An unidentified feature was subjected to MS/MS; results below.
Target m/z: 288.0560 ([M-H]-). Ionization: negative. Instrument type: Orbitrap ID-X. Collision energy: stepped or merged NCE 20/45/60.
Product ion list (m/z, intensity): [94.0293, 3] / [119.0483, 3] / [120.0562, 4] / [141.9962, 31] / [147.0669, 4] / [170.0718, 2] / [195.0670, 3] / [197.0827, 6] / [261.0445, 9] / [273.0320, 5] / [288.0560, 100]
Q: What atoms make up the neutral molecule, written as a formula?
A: C12H11N5O2S
Q: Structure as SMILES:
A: Cc1cnn2cc(NS(=O)(=O)c3cccnc3)cnc12
